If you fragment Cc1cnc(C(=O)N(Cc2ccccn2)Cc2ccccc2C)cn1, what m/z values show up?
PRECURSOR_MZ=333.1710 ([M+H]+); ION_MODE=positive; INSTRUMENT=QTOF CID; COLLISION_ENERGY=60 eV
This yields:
105.0702:999[C8H9+] 103.0545:221[C8H7+] 79.0544:271[C6H7+] 77.0386:340[C6H5+]
